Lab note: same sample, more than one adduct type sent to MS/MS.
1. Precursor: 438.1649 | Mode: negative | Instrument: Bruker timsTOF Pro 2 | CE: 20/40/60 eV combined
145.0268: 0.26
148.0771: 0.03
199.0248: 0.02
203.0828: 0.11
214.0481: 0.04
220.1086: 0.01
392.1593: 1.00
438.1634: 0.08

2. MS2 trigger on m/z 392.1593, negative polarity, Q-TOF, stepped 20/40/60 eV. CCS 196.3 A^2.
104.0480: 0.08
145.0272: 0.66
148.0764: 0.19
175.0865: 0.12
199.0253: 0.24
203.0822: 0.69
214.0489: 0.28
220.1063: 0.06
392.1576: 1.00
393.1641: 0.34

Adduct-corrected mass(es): 393.1667 from 438.1649 as [M+HCOO]-; 393.1666 from 392.1593 as [M-H]-.
- Top-ranked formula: C20H22F3N3O2
- Assign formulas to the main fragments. from the [M+HCOO]- precursor, 392.1593 C20H21F3N3O2-, 214.0481 C10H7F3NO-, 203.0828 C11H11N2O2-, 145.0268 C7H4F3-
- What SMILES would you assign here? CC(NC(=O)NCc1ccc(C(=O)N(C)C)cc1)c1ccc(C(F)(F)F)cc1
- Identify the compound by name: N,N-dimethyl-4-[({[(1R)-1-[4-(trifluoromethyl)phenyl]ethyl]carbamoyl}amino)methyl]benzamide
